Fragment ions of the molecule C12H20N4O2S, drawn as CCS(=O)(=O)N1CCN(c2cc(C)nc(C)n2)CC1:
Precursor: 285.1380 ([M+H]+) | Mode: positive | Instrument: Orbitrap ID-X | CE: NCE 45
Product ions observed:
108.0680 ... 18 C6H8N2+; 122.0837 ... 6; 124.0867 ... 10 C6H10N3+; 136.0868 ... 9 C7H10N3+;
137.0947 ... 100 C7H11N3+; 138.1029 ... 4 C7H12N3+; 149.0947 ... 6 C8H11N3+; 150.1026 ... 46 C8H12N3+;
151.1103 ... 14 C8H13N3+; 164.1184 ... 25 C9H14N3+; 165.1263 ... 10; 191.1295 ... 23 C10H15N4+;
192.1369 ... 12 C10H16N4+; 193.1451 ... 9 C10H17N4+; 285.1393 ... 17
